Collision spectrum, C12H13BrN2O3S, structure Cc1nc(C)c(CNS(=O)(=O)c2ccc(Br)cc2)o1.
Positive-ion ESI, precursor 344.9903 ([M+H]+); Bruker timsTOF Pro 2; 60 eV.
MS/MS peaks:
m/e = 83.0611, 84.0684, 96.0035, 98.0600, 110.0607, 125.0721, 154.9495, 182.9551
norm. int. = 790, 96, 84, 209, 330, 85, 1000, 134
